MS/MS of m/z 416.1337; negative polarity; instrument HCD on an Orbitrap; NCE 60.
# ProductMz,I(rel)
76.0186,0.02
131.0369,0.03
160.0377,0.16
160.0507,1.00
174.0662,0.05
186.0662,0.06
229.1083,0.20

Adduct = [M-H]-
Neutral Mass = 417.1413
Formula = C20H18F3N5O2
Rdbe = 13
Smiles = O=C(Nc1ccc(C(F)(F)F)cc1)N1CCN(c2ccc(-c3ccco3)nn2)CC1
